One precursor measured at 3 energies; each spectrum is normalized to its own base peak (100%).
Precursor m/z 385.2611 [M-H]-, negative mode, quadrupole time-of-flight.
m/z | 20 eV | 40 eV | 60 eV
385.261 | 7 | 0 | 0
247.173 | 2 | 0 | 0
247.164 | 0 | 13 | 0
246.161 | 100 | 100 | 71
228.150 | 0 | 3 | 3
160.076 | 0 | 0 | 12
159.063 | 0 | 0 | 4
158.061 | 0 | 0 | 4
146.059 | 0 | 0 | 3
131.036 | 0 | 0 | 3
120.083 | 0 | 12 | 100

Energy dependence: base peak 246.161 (C14H20N3O-) at low CE -> 120.083 (C8H10N-) at high CE.
1. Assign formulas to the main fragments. 246.161 C14H20N3O-; 160.076 C10H10NO-; 120.083 C8H10N-
2. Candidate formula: C22H34N4O2
3. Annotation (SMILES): CCc1ccccc1NC(=O)CN1CCN(C(=O)NC2CCC(C)CC2)CC1
